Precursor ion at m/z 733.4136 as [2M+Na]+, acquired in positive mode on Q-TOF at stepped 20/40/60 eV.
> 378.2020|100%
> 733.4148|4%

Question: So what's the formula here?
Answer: C18H25N7O
Question: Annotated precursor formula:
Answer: C36H50N14NaO2+
Question: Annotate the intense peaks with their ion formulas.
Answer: 378.2020 C18H25N7NaO+
